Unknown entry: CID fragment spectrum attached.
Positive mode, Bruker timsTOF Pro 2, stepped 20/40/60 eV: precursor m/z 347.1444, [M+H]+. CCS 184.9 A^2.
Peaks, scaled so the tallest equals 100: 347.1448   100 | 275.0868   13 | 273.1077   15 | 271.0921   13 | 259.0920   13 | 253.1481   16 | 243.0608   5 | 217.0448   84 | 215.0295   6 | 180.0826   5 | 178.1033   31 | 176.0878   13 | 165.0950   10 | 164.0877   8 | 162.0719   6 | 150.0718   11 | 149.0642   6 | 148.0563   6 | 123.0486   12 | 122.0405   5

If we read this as [M+H]+, the neutral should be 347.1444 - 1.0073 = 346.1371 Da.
Taking C15H23FN2O4S from the 79 candidates at 10 ppm (+2.5 ppm error, RDBE 5).
Fragments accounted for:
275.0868 C11H16FN2O3S+, loss of C4H8O
273.1077 C12H18FN2O2S+, loss of C3H6O2
271.0921 C12H16FN2O2S+, loss of C3H8O2
259.0920 C11H16FN2O2S+, loss of C4H8O2
253.1481 C14H20FNO2+, loss of CH4NO2S
217.0448 C8H10FN2O2S+, loss of C7H14O2
178.1033 C11H13FN+, loss of C4H11NO4S
176.0878 C11H11FN+, loss of C4H13NO4S
150.0718 C9H9FN+, loss of C6H15NO4S
Which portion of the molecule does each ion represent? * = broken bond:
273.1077 *CN(CC(*)(C)C)c1ccc(S(=O)(=O)NC)cc1F
271.0921 *CN(CC(*)(C)C)c1ccc(S(=O)(=O)NC)cc1F
259.0920 *N(CC(*)(C)C)c1ccc(S(=O)(=O)NC)cc1F
253.1481 *c1ccc(N2CC(COC)OC(C)(C)C2)c(F)c1
The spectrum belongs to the C15H23FN2O4S compound CNS(=O)(=O)c1ccc(N2CC(COC)OC(C)(C)C2)c(F)c1.
